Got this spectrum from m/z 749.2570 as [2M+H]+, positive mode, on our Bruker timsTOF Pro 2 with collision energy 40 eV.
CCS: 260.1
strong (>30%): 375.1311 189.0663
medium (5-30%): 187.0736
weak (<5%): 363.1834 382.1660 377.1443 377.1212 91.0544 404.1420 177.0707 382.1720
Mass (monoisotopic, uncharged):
374.1242
Which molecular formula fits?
C20H17F3N2O2
What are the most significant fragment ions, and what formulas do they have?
375.1311 C20H18F3N2O2+; 189.0663 C10H9N2O2+
Functional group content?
amide; benzene ring; pyridine; trifluoromethyl
Output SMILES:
Cc1ccc(C(CC(F)(F)F)NC(=O)c2c[nH]c(=O)c3ccccc23)cc1
Putative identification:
1-oxo-N-[3,3,3-trifluoro-1-(4-methylphenyl)propyl]-1,2-dihydroisoquinoline-4-carboxamide
